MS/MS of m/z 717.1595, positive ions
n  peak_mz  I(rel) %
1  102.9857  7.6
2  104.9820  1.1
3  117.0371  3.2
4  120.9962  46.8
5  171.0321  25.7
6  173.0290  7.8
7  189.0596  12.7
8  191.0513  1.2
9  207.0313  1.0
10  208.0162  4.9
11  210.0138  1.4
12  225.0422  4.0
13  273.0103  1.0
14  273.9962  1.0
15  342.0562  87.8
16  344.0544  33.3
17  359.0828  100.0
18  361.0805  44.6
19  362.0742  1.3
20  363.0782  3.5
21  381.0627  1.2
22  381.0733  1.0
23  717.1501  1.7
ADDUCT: [2M+H]+
NEUTRAL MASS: 358.0754
FORMULA: C15H19ClN2O4S
FRAGMENTS: 359.0828 C15H20ClN2O4S+, 342.0562 C15H17ClNO4S+, 120.9962 C3H5O3S+
SMILES: c1(Cl)ccc(NC(=O)CCS(=O)(=O)C2CCCC2)cc1C(N)=O
INSTRUMENT: Bruker timsTOF Pro 2
COLLISION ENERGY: stepped 20/40/60 eV
CCS: 246.0
